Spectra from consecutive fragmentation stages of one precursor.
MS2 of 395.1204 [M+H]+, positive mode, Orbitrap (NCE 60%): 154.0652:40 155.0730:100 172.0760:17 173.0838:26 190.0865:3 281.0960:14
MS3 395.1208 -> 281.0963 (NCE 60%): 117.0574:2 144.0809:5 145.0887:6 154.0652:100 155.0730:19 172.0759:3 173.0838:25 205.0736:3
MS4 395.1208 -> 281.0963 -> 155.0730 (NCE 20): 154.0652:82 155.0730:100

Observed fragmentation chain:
C17H23N4O3S2+ -(C4H6N2S)-> C13H17N2O3S+
1. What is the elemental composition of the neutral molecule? C17H22N4O3S2
2. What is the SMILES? c1cc(S(=O)(=O)N(C)C)cc(C(=O)Nc2ncc(C)s2)c1N1CCCC1
